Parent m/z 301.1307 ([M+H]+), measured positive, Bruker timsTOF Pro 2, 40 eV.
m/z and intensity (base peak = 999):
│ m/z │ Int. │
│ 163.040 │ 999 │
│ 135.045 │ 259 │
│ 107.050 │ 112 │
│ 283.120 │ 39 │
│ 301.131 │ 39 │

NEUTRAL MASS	300.1222
CANDIDATE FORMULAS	C15H16N4O3 (+3.9 ppm), C11H21FO8 (+4.6 ppm), C15H16F4N2 (-5.1 ppm), C13H26Cl2O3 (-8.3 ppm); 37 CHNOPSFCl formulas within 10 ppm
FORMULA	C15H16N4O3
FRAGMENTS	283.120 C15H15N4O2+, 163.040 C9H7O3+, 135.045 C8H7O2+, 107.050 C7H7O+
SMILES	Cc1cc(C(=O)O)ccc1C(=O)N1CCCn2nncc2C1
